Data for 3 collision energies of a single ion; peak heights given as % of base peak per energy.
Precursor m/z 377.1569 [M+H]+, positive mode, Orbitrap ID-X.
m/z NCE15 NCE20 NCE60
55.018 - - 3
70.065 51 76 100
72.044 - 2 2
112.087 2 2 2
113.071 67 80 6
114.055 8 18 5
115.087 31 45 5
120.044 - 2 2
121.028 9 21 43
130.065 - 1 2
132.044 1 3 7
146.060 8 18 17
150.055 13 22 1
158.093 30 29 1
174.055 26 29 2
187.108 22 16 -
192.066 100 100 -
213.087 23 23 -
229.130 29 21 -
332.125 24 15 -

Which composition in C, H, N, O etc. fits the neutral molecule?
C16H20N6O5
Top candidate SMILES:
NC(=O)NCCCC(NC(=O)CCn1nnc2ccccc2c1=O)C(=O)O
